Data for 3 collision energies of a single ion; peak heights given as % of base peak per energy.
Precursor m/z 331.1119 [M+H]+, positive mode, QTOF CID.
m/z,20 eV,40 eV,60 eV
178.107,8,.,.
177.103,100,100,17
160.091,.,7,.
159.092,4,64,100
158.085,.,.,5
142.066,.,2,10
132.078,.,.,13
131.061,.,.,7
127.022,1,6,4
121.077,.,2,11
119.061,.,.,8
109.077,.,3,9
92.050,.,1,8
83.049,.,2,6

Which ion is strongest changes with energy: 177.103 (C10H13N2O+) at the low end, 159.092 (C10H11N2+) at the high end.
Q: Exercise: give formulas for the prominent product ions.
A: 177.103 C10H13N2O+; 159.092 C10H11N2+; 142.066 C10H8N+; 121.077 C7H9N2+
Q: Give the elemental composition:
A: C17H18N2O3S
Q: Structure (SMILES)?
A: Cc1occc1SCC(=O)Nc1ccccc1N1CCCC1=O
